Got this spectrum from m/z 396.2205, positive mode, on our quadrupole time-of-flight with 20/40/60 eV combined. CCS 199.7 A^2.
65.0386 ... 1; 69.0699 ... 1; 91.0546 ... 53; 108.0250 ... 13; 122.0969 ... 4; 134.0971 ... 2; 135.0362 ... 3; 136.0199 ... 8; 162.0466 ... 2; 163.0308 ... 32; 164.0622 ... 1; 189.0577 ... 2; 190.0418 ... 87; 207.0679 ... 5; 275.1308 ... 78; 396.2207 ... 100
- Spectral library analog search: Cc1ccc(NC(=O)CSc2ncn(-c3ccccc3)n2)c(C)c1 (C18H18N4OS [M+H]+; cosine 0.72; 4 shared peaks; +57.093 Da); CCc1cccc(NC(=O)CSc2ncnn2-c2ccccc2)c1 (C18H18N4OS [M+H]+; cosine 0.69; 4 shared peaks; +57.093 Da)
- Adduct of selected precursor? [M+H]+
- Elemental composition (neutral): C22H26FN5O
- Product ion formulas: 275.1308 C14H16FN4O+; 190.0418 C9H5FN3O+; 136.0199 C7H3FNO+; 108.0250 C6H3FN+; 91.0546 C7H7+
- Any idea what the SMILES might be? CC(C)C(CN(C)Cc1ccccc1)NC(=O)c1ccc(-n2cncn2)c(F)c1
